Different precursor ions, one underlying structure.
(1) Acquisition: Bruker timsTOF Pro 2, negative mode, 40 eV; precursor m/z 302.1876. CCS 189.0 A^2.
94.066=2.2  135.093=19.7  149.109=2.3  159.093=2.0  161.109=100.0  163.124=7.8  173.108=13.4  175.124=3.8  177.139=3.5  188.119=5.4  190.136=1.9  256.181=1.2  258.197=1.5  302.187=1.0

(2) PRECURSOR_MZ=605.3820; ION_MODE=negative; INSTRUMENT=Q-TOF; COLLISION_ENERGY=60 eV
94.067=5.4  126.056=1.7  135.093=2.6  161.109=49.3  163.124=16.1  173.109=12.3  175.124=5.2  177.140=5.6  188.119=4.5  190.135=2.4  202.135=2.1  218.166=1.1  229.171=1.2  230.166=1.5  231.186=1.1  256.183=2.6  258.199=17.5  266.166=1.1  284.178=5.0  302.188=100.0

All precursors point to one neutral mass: 303.1949 from 302.1876 as [M-H]-; 303.1946 from 605.3820 as [2M-H]-.
formula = C17H25N3O2
fragments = from the [M-H]- precursor, 188.119 C11H14N3-; 173.108 C11H13N2-; 163.124 C10H15N2-; 161.109 C10H13N2-; 135.093 C8H11N2-
smiles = CC(C)(C)c1ncc2c(n1)CCN(CC1(CC(=O)O)CC1)C2
name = 2-[1-({2-tert-butyl-5H,6H,7H,8H-pyrido[4,3-d]pyrimidin-6-yl}methyl)cyclopropyl]acetic acid
